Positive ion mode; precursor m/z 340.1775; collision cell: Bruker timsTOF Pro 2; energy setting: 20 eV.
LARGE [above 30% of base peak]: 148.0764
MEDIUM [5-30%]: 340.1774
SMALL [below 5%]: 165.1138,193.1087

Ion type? [M+H]+. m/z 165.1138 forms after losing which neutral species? C10H9NO2. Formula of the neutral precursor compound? C18H21N5O2. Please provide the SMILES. O=C(C1NCCOc2ccccc21)N1CCN(c2ncccn2)CC1.
